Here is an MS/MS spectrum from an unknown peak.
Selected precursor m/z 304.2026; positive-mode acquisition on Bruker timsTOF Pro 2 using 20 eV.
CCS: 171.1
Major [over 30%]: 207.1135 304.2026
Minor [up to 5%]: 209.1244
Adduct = [M+H]+
Precursor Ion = C17H26N3O2+
Fragments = 207.1135 C11H15N2O2+
Formula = C17H25N3O2
Groups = amide, imidazole
Smiles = CCn1ccnc1C1OCCCC1C(=O)N1CC=C(C)CC1
